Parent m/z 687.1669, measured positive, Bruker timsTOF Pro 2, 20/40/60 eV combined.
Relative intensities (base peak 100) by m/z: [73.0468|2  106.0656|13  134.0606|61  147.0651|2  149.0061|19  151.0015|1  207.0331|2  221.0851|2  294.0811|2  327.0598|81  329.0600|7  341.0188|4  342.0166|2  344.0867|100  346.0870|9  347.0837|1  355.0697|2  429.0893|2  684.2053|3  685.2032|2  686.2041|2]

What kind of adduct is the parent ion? [2M+H]+. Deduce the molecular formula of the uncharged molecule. C17H14FN3O2S. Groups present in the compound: amide, thioether, benzene ring, aryl fluoride. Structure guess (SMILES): NC(=O)c1ccc(CSc2nnc(Cc3ccccc3F)o2)cc1. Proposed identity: 4-[({5-[(2-fluorophenyl)methyl]-1,3,4-oxadiazol-2-yl}sulfanyl)methyl]benzamide.
